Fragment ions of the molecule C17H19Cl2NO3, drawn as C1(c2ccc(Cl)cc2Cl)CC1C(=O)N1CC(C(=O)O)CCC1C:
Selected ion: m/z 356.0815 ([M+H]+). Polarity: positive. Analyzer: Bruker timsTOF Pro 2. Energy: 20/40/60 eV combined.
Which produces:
strong (>30%): 178.0191 144.1024 [C7H14NO2+] 212.9886 [C10H7Cl2O+] 356.0826 [C17H20Cl2NO3+]
medium (5-30%): 115.0548 [C9H7+] 98.0971 [C6H12N+] 126.0926 [C7H12NO+] 149.0160 [C9H6Cl+] 150.0237 [C9H7Cl+]
weak (<5%): 338.0754 [C17H18Cl2NO2+] 177.0124 [C10H6ClO+] 158.9764 [C7H5Cl2+] 143.0485 [C10H7O+]
